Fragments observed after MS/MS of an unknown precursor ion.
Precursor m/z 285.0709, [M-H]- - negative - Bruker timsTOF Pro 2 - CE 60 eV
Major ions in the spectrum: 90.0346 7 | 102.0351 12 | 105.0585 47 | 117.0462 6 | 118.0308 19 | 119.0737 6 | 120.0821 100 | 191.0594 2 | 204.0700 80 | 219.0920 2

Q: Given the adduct [M-H]-, what is the neutral mass? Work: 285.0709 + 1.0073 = 286.0782 Da.
43 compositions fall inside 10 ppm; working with C15H14N2O2S (+2.0 ppm; RDBE 10).
The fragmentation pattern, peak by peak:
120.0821 C8H10N-, loss of C7H3NO2S
119.0737 C8H9N-, loss of C7H4NO2S
105.0585 C7H7N-, loss of C8H6NO2S
102.0351 C7H4N-, loss of C8H9NO2S
90.0346 C6H4N-, loss of C9H9NO2S
Substructure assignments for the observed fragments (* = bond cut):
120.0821 *Nc1cccc(CC)c1
119.0737 *Nc1cccc(CC)c1
105.0585 *Cc1cccc(N*)c1
102.0351 *c1cccc(C#N)c1
Record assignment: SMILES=CCc1cccc(NS(=O)(=O)c2cccc(C#N)c2)c1; formula=C15H14N2O2S
